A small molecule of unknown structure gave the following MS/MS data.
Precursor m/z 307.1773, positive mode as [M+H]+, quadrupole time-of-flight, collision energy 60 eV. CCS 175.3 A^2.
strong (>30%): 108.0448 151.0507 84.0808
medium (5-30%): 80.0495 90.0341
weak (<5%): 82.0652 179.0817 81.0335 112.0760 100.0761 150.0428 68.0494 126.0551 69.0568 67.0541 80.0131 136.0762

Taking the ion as [M+H]+, the neutral mass is 307.1773 - 1.0073 = 306.1700 Da.
Accurate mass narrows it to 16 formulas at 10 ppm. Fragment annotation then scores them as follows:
C15H22N4O3 +2.7 ppm, 100%
C13H24F2N4S +3.4 ppm, 71%
C13H19FN8 -5.4 ppm, 74%
C9H23N8O2P +6.1 ppm, 73%
C10H20F2N8O -9.1 ppm, 97%
Top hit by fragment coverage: C15H22N4O3 [+2.7 ppm, RDBE 7]
Fragment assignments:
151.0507 C7H7N2O2+, loss of C8H16N2O
108.0448 C6H6NO+, loss of C9H17N3O2
90.0341 C6H4N+, loss of C9H19N3O3
84.0808 C5H10N+, loss of C10H13N3O3
80.0495 C5H6N+, loss of C10H17N3O3
Parts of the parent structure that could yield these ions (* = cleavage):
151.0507 *Oc1ccc(NC(*)=O)nc1C
108.0448 *Oc1ccc(*)nc1C
90.0341 *c1ccc(*)c(C)n1
84.0808 *N1CCC(*)(C)C1
Note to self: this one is CCOc1ccc(NC(=O)N2CCC(C)(C(N)=O)C2)nc1C, C15H22N4O3.
